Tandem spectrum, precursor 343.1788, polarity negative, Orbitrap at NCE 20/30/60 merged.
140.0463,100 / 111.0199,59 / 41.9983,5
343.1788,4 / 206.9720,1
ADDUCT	[M-H]-
FORMULA	C18H24N4O3
DIAGNOSTIC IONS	41.9983 = cyanate
GROUPS	imide; urea; benzene ring
SMILES	CCc1ccc(C(NC(=O)N2CC3(C2)NC(=O)NC3=O)C(C)C)cc1
